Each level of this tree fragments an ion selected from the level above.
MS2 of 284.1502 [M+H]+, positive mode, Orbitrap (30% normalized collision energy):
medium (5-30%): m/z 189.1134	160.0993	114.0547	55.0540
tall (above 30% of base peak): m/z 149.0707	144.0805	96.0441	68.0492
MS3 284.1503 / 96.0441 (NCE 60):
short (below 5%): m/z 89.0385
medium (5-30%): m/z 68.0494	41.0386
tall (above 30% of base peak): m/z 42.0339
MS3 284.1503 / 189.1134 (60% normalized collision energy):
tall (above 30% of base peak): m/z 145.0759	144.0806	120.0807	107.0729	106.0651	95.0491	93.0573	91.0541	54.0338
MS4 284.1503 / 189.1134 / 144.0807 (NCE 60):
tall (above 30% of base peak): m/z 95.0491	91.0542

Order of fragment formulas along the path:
C15H18N5O+, minus C10H12N4 gives C5H6NO+
C15H18N5O+, minus C5H5NO gives C10H13N4+, minus H3N3 gives C10H10N+
Which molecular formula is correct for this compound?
C15H17N5O
Q: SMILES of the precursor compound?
Cc1nc(Cn2cc(CN(C)c3ccccc3)nn2)co1
